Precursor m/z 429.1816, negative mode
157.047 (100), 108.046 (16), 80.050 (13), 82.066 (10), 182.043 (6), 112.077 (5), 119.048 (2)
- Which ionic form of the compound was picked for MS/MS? [M+HCOO]-
- Which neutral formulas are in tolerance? C17H25F5N2O2 (-0.6 ppm), C14H26F2N4O6 (+3.5 ppm), C19H26F2N2O4 (-6.9 ppm), C14H32N4O4S2 (-8.1 ppm); 79 CHNOPSFCl formulas within 10 ppm
- Formula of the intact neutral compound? C19H26F2N2O4
- Assign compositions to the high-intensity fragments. 182.043 C9H6F2NO-, 157.047 C8H7F2O-, 112.077 C6H10NO-, 108.046 C6H6NO-, 82.066 C5H8N-, 80.050 C5H6N-
- Structure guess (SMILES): COC1(CNC(=O)NC2CCCc3cc(OC(F)F)ccc32)CCOCC1
- Identify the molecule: 1-[6-(difluoromethoxy)-1,2,3,4-tetrahydronaphthalen-1-yl]-3-[(4-methoxyoxan-4-yl)methyl]urea
- Instrument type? Bruker timsTOF Pro 2
- Which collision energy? 60 eV
- CCS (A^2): 203.6
